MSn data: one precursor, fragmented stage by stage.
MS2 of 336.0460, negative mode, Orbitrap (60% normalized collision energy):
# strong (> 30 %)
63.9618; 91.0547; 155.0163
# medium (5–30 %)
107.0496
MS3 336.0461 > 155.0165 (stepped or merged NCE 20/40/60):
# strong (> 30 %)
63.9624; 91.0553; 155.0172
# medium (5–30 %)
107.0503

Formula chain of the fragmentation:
C16H15ClNO3S- -(C9H8ClNO)-> C7H7O2S-
{"adduct": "[M-H]-", "formula": "C16H16ClNO3S", "smiles": "Cc1ccc(S(=O)(=O)CCC(=O)Nc2ccc(Cl)cc2)cc1"}
